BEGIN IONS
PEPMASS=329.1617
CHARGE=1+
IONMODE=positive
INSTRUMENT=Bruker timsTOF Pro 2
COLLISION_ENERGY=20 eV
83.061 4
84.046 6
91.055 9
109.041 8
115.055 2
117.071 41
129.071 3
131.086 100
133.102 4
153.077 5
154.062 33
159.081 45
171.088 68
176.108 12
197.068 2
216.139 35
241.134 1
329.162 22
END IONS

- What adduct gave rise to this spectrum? [M+H]+
- Anyone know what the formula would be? C17H20N4O3
- Key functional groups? amide, benzene ring
- Name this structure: 3-(2-{2-[(1S,2R)-2-phenylcyclopropyl]acetamido}propan-2-yl)-1,2,4-oxadiazole-5-carboxamide
- Structure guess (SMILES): CC(C)(NC(=O)CC1CC1c1ccccc1)c1noc(C(N)=O)n1
